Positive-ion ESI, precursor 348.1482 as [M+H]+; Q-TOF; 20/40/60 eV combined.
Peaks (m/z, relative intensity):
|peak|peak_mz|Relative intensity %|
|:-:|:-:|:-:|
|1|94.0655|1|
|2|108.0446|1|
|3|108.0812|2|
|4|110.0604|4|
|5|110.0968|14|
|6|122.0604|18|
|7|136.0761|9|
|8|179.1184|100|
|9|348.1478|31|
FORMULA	C18H22ClN3O2
NAME	N-(4-chloro-2-methylphenyl)-2-[4-(1,3-oxazol-2-yl)piperidin-1-yl]propanamide
SMILES	Cc1cc(Cl)ccc1NC(=O)C(C)N1CCC(c2ncco2)CC1
